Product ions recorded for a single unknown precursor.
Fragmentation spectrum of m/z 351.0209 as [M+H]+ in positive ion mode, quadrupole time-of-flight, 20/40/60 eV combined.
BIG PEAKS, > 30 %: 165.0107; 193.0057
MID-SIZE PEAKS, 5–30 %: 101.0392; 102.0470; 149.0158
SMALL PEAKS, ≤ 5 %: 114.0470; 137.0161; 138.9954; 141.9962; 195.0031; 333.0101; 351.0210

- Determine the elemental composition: C15H11ClN2O4S
- Elucidated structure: O=C(NCc1nc(C(=O)O)cs1)C1=Cc2cc(Cl)ccc2OC1
